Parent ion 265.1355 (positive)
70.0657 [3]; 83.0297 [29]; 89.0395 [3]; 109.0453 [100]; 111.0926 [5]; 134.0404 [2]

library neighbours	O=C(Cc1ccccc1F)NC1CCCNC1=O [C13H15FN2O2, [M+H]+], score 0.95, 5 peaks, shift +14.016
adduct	[M+H]+
candidate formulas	C11H18F2N2O3 (-1.2 ppm), C14H17FN2O2 (+3.1 ppm), C13H22ClFO2 (-3.8 ppm), C9H18ClFN6 (+6.3 ppm); 14 CHNOPSFCl formulas within 10 ppm
formula	C14H17FN2O2
fragments	111.0926 C6H11N2+; 109.0453 C7H6F+; 70.0657 C4H8N+
diagnostic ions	109.0453 = fluorobenzyl; 70.0657 = pyrrolinium (proline/pyrrolidine immonium)
smiles	CN1CCC(N(C)C(=O)Cc2cccc(F)c2)C1=O
name	2-(3-fluorophenyl)-N-methyl-N-(1-methyl-2-oxopyrrolidin-3-yl)acetamide
instrument	Bruker timsTOF Pro 2
collision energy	60 eV
ccs	158.8
